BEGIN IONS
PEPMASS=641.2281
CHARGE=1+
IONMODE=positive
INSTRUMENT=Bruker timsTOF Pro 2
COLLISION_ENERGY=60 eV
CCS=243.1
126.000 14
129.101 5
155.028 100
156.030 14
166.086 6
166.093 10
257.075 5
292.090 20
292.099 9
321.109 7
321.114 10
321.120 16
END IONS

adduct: [2M+H]+
formula: C15H17FN4OS
groups: amide, primary amine, aniline nitrogen, benzene ring, thiazole, aryl fluoride
smiles: CN1CCN(C(=O)c2csc(CCN)n2)c2ccc(F)cc21
